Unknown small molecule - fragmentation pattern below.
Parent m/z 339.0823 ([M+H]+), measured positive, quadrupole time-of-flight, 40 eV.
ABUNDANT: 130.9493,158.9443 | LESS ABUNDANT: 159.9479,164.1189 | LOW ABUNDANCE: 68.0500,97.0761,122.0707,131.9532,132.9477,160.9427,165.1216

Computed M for [M+H]+: 339.0823 - 1.0073 = 338.0750
Allowing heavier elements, C14H19BrN4O fits at +2.4 ppm (RDBE 7).
Key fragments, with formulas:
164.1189 C9H14N3+, loss of C5H6BrNO
158.9443 C5H4BrO+, loss of C9H16N4
130.9493 C4H4Br+, loss of C10H16N4O
Substructure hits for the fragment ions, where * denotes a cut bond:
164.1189 *C1CCCn2nc(C(C)C)nc21
158.9443 *Cc1ccc(Br)o1
Formula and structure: C14H19BrN4O; CC(C)c1nc2n(n1)CCCC2NCc1ccc(Br)o1
